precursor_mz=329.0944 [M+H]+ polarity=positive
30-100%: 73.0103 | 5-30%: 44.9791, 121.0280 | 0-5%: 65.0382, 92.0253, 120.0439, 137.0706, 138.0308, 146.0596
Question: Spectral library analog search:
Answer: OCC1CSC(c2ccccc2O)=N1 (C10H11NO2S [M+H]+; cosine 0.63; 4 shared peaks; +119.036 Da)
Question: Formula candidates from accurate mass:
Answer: C9H20N4O5S2 (-1.2 ppm), C20H12F4 (-1.2 ppm), C16H18ClFO4 (-2.0 ppm), C9H17F5N2O3S (-2.7 ppm), C17H16N2O3S (-3.2 ppm); 41 CHNOPSFCl formulas within 5 ppm
Question: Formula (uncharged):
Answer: C17H16N2O3S
Question: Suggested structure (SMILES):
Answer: O=C(NN=Cc1cccc(OC2CSC2)c1)c1ccccc1O
Question: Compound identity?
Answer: 2-hydroxy-N'-[3-(3-thietanyloxy)benzylidene]benzohydrazide
Question: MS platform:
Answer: Orbitrap ID-X
Question: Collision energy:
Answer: NCE 60%
